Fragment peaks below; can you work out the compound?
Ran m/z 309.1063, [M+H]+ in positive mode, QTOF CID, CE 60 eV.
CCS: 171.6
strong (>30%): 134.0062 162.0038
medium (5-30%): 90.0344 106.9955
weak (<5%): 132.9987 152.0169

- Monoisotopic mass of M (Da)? 308.0983
- PRECURSOR_FORMULA: C18H17N2OS+
- Going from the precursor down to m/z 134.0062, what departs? C11H13NO
- Empirical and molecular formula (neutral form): C18H16N2OS
- Total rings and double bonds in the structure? 12
- Proposed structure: O=C(c1cccc2scnc12)N1CCC(c2ccccc2)C1
